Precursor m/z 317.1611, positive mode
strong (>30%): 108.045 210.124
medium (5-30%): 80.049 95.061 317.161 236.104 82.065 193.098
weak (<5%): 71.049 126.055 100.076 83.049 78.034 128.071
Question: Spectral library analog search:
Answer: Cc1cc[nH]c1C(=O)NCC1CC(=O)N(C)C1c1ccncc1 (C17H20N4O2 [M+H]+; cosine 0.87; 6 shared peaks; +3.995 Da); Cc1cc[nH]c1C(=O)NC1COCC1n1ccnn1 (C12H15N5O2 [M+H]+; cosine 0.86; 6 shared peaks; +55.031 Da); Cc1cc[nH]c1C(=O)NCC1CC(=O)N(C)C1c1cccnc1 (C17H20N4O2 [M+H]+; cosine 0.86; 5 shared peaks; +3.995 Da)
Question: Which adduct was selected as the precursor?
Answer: [M+H]+
Question: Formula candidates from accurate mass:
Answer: C16H20N4O3 (+0.9 ppm), C9H25FN6OS2 (+7.3 ppm), C11H26F2N4S2 (-9.1 ppm); 37 CHNOPSFCl formulas within 10 ppm
Question: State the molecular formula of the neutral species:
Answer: C16H20N4O3
Question: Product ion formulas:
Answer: 236.104 C11H14N3O3+; 210.124 C10H16N3O2+; 193.098 C10H13N2O2+; 108.045 C6H6NO+; 95.061 C5H7N2+; 82.065 C5H8N+; 80.049 C5H6N+
Question: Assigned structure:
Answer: Cc1cc[nH]c1C(=O)NCC1CCOC1c1nc(C2CC2)no1
Question: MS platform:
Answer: Bruker timsTOF Pro 2
Question: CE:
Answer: 20/40/60 eV combined
Question: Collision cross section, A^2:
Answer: 173.9
